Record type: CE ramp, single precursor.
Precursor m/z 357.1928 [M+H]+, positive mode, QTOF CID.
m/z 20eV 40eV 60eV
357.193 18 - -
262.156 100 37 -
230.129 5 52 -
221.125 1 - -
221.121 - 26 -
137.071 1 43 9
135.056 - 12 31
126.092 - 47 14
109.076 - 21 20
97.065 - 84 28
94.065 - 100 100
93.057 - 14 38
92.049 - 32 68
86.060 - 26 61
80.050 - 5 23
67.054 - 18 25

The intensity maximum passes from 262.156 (C14H20N3O2+) at low energy to 94.065 (C6H8N+) at high energy.
{"formula": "C19H24N4O3", "smiles": "COC1CC(COc2cccnc2)N(CC(=O)NCc2cccnc2)C1"}
